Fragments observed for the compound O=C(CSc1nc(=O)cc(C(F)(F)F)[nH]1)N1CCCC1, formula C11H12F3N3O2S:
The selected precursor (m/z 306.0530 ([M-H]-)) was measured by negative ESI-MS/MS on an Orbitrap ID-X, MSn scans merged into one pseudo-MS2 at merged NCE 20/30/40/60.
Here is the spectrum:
# MZ, Height (%), Ion
41.998, 20, CNO-
57.976, 42, CNS-
70.983, 25, C2HNS-
92.996, 15, 
98.971, 53, 
118.977, 35, 
146.972, 20, 
163.012, 86, C5H2F3N2O-
166.978, 87, 
206.984, 100, C6H2F3N2OS-
207.992, 40, C6H3F3N2OS-
234.979, 46, C7H2F3N2O2S-
